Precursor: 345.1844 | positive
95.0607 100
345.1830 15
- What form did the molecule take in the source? [M+H]+
- what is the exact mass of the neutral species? 344.1761
- What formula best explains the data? C17H21FN6O
- Seeing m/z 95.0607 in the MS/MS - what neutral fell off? C12H15FN4O
- Groups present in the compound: amide; tertiary amine; nitrile; pyrrolidine; pyrazole
- Molecular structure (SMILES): c1(C(=O)N(C)CC2CC(F)CN2Cc2cnn(C)c2)cc(C#N)c[nH]1
- MS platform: Bruker timsTOF Pro 2
- Which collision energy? 20 eV
- CCS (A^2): 182.3
